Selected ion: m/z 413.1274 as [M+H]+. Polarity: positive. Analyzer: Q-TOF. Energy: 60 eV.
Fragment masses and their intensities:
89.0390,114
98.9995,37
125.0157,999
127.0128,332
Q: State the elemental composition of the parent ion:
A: C22H22ClN2O4+
Q: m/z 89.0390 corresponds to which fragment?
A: C7H5+
Q: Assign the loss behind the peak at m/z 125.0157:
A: C15H16N2O4
Q: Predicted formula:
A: C22H21ClN2O4
Q: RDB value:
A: 13
Q: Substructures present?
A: amide; tertiary amine; benzene ring; piperazine; aryl chloride
Q: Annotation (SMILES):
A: O=C(COc1ccc2ccc(=O)oc2c1)N1CCN(Cc2ccc(Cl)cc2)CC1
Q: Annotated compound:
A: 7-(2-{4-[(4-chlorophenyl)methyl]piperazin-1-yl}-2-oxoethoxy)-2H-chromen-2-one
